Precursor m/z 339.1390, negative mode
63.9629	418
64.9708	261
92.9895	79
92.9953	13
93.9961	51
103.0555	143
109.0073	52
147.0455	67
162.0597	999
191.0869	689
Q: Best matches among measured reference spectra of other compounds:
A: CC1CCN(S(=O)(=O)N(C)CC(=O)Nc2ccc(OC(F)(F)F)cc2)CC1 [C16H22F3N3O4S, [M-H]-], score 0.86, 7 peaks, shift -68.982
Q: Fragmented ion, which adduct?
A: [M-H]-
Q: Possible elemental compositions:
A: C16H24N2O4S (+1.8 ppm), C13H22F6O3 (-3.0 ppm), C12H23F2N4O3P (-3.8 ppm); 58 CHNOPSFCl formulas within 10 ppm
Q: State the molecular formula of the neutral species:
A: C16H24N2O4S
Q: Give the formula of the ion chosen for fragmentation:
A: C16H23N2O4S-
Q: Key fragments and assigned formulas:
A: 162.0597 C6H12NO2S-, 103.0555 C8H7-, 92.9895 CH3NO2S-, 64.9708 HO2S-, 63.9629 O2S-
Q: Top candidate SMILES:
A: CN(C(Cc1ccccc1)C(=O)O)S(=O)(=O)N1CCCCCC1
Q: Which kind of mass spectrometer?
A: Bruker timsTOF Pro 2
Q: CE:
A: 40 eV
Q: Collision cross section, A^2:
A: 178.8
